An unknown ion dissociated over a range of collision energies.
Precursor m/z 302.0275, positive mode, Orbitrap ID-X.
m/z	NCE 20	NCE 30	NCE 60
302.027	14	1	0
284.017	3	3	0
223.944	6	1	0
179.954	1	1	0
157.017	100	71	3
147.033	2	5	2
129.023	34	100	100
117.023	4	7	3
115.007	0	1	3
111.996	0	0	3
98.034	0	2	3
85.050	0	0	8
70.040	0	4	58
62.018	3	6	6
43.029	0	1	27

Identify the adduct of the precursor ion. [M+H]+. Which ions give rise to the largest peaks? 157.017 C4H5N4OS+; 70.040 C2H4N3+. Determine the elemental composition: C10H9ClFN5OS. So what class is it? Benzene and substituted derivatives / Anilides. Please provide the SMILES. Nc1nc(SCC(=O)Nc2ccc(F)c(Cl)c2)n[nH]1.
